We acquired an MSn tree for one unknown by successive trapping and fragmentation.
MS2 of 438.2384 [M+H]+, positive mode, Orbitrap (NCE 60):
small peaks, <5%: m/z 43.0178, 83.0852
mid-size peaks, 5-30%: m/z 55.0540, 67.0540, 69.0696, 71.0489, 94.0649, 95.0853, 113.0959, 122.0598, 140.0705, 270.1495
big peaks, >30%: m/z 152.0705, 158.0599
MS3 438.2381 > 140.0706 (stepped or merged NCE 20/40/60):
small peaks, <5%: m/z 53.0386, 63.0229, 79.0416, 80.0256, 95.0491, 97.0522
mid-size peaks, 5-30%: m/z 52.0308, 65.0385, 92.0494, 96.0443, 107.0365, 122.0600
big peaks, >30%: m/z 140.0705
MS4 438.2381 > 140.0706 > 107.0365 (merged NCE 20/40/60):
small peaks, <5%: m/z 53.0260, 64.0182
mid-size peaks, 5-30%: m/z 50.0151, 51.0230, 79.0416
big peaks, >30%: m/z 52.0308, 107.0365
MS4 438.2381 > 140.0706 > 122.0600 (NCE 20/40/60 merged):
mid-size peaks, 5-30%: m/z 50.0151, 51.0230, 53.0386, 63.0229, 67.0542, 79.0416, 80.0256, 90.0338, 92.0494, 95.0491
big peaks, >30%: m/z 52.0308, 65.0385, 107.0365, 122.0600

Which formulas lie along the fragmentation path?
C25H32N3O4+ -(C18H22N2O2)-> C7H10NO2+ -(CH5O)-> C6H5NO+
C25H32N3O4+ -(C18H22N2O2)-> C7H10NO2+ -(H2O)-> C7H8NO+
FORMULA	C25H31N3O4
SMILES	COc1cc(C)[nH]c(=O)c1CNC(=O)c1c(C)n(C(C)C2CCOCC2)c2ccccc12
